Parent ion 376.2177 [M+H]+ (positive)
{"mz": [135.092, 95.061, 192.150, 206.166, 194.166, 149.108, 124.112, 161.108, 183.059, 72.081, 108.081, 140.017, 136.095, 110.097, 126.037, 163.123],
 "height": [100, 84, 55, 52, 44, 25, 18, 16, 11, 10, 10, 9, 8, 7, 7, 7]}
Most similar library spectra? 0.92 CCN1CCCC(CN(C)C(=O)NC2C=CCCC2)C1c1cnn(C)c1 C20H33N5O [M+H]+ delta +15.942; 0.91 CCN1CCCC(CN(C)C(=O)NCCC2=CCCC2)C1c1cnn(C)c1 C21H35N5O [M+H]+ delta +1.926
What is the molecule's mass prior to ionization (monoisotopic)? 375.2093
What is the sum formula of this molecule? C19H29N5OS
Which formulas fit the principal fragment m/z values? 206.166 C12H20N3+; 194.166 C11H20N3+; 192.150 C11H18N3+; 161.108 C10H13N2+; 149.108 C9H13N2+; 135.092 C8H11N2+; 124.112 C8H14N+; 95.061 C5H7N2+
Identified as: 1-{[(2R,3S)-1-ethyl-2-(1-methyl-1H-pyrazol-4-yl)piperidin-3-yl]methyl}-1-methyl-3-(4-methylthiophen-3-yl)urea
Candidate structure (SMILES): CN(CC1CCCN(CC)C1c1cnn(C)c1)C(=O)Nc1cscc1C
MS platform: Bruker timsTOF Pro 2
Which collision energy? 40 eV
CCS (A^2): 191.6
